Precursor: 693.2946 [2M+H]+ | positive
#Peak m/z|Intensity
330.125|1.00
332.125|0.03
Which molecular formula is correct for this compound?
C20H18N4O2
Suggested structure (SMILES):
NC(=O)c1ccn(-c2ccc(NC(=O)C3CCc4ccccc43)cc2)n1
Which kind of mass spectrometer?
Bruker timsTOF Pro 2
Which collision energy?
60 eV
CCS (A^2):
273.1
